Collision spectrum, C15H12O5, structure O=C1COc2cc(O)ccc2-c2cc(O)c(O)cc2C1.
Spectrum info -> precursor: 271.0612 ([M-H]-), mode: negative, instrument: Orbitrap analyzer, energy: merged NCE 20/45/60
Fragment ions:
ms2 = {
    109.029: (4, "C6H5O2-"),
    157.065: (3, "C11H9O-"),
    159.044: 9,
    161.024: (6, "C9H5O3-"),
    167.049: (3, "C12H7O-"),
    173.060: (5, "C11H9O2-"),
    183.044: (7, "C12H7O2-"),
    185.060: (4, "C12H9O2-"),
    187.039: (3, "C11H7O3-"),
    201.055: (16, "C12H9O3-"),
    211.039: (11, "C13H7O3-"),
    212.047: (3, "C13H8O3-"),
    214.026: (3, "C12H6O4-"),
    215.070: (4, "C13H11O3-"),
    225.055: (10, "C14H9O3-"),
    227.034: (6, "C13H7O4-"),
    228.042: (12, "C13H8O4-"),
    229.050: (21, "C13H9O4-"),
    253.050: (5, "C15H9O4-"),
    271.060: (100, "C15H11O5-")
}
